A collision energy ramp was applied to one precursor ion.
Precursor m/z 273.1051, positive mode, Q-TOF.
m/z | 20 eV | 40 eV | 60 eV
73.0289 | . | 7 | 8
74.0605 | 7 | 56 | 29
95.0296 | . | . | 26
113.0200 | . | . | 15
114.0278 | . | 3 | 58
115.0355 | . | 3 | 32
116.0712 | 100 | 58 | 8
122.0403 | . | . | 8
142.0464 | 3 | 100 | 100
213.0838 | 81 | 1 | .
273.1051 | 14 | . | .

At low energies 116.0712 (C5H10NO2+) dominates the spectrum; 142.0464 (C7H6F2N+) does so at high energies.
The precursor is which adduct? [M+H]+
Q: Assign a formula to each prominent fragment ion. 213.0838 C10H11F2N2O+; 142.0464 C7H6F2N+; 116.0712 C5H10NO2+; 115.0355 C6H5F2+; 114.0278 C6H4F2+; 113.0200 C6H3F2+; 95.0296 C6H4F+; 74.0605 C3H8NO+
Proposed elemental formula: C12H14F2N2O3
Which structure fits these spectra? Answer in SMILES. CN(CCC(=O)O)CC(=O)Nc1cc(F)cc(F)c1
